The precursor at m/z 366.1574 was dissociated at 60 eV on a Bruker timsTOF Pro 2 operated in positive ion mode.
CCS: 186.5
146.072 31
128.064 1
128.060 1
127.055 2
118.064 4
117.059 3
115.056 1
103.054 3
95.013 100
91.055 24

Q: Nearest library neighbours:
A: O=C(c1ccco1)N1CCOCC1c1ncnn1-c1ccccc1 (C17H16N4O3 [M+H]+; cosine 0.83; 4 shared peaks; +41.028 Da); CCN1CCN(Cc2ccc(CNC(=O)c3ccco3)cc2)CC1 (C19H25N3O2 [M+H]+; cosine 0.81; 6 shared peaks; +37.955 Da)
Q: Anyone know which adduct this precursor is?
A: [M+H]+
Q: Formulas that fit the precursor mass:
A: C15H28Cl2F3NO (+0.3 ppm), C10H21FN9O3P (+3.3 ppm), C19H19N5O3 (+3.7 ppm); 67 CHNOPSFCl formulas within 10 ppm
Q: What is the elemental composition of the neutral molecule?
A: C19H19N5O3
Q: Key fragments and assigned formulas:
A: 146.072 C8H8N3+, 95.013 C5H3O2+
Q: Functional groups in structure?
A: amide; benzene ring; furan
Q: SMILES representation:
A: CC(NC(=O)c1ccoc1)C(=O)N1CC(n2cc(-c3ccccc3)nn2)C1
